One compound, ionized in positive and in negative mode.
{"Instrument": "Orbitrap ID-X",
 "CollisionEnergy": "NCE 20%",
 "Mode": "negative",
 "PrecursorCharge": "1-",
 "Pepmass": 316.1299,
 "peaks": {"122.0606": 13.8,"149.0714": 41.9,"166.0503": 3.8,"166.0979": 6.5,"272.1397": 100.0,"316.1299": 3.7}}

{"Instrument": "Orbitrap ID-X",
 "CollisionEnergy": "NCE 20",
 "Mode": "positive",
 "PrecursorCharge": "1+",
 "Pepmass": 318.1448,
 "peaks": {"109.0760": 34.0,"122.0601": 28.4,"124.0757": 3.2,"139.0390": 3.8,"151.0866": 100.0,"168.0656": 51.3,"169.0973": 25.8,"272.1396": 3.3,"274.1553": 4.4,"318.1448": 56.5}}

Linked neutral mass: 317.1372 from 316.1299 as [M-H]-, 317.1375 from 318.1448 as [M+H]+
Which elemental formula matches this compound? C16H19N3O4. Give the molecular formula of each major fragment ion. from the [M-H]- precursor, 272.1397 C15H18N3O2-; 166.0979 C8H12N3O-; 166.0503 C8H8NO3-; 149.0714 C8H9N2O-; 122.0606 C7H8NO-. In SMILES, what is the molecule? c1(C)nn(C)cc1CCC(=O)N1CCc2occc2C1C(=O)O.
